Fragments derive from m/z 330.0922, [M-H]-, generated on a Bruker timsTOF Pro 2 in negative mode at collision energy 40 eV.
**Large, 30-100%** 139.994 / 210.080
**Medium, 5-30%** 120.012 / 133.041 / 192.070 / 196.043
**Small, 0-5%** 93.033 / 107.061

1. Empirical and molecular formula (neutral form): C16H17N3O3S
2. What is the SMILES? Cc1cccnc1NC(=O)c1ccc(S(=O)(=O)NC2CC2)cc1
3. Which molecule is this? 4-(cyclopropylsulfamoyl)-N-(3-methylpyridin-2-yl)benzamide
